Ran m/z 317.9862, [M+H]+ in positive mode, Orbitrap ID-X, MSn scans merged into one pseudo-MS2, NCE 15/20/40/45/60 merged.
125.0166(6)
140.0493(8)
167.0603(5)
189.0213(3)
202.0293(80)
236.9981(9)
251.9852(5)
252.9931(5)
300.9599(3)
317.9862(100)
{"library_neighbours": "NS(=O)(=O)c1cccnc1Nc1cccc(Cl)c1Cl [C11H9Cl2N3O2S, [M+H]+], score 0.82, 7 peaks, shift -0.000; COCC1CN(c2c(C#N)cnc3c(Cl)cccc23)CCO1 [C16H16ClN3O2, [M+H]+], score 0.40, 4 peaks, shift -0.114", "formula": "C11H9Cl2N3O2S", "smiles": "NS(=O)(=O)c1cnccc1Nc1ccc(Cl)c(Cl)c1"}
